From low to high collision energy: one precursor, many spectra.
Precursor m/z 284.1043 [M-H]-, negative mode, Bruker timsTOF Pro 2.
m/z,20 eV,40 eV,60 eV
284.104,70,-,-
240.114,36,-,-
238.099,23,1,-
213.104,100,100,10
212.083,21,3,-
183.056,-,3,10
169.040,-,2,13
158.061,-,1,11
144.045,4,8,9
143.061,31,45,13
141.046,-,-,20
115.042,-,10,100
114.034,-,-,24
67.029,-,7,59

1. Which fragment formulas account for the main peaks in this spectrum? 240.114 C14H14N3O-, 238.099 C14H12N3O-, 213.104 C13H13N2O-, 212.083 C12H10N3O-, 169.040 C10H5N2O-, 158.061 C10H8NO-, 143.061 C9H7N2-, 141.046 C9H5N2-
2. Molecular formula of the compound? C15H15N3O3
3. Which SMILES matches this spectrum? O=C(O)C1CCCN1C(=O)c1cccc(-n2cccn2)c1
